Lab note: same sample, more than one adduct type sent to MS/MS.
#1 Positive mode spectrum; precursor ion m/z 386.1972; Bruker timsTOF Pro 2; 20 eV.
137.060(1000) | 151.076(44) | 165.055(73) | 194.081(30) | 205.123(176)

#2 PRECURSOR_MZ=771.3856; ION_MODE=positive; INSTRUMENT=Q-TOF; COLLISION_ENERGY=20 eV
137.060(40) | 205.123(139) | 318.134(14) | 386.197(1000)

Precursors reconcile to 385.1899 from 386.1972 as [M+H]+; 385.1892 from 771.3856 as [2M+H]+.
1. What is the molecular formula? C22H27NO5
2. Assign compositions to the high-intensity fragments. from the [M+H]+ precursor, 205.123 C13H17O2+; 165.055 C9H9O3+; 151.076 C9H11O2+; 137.060 C8H9O2+
3. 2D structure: COc1cc(OC)cc(C(=O)NCc2ccc(OC3CCCC3)c(OC)c2)c1
